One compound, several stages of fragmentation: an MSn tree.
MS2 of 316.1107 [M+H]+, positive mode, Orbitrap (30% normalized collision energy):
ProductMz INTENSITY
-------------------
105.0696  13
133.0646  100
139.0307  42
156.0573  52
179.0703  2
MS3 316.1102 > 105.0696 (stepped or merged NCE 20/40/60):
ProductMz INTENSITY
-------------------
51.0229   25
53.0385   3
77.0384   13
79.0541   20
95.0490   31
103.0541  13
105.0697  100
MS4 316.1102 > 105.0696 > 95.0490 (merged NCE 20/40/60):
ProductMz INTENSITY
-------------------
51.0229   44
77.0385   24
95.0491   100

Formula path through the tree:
C18H19ClNO2+ -(C10H10ClNO2)-> C8H9+
State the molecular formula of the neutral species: C18H18ClNO2
Inferred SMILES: O=C(NCCc1cccc(Cl)c1)C1COc2ccccc2C1
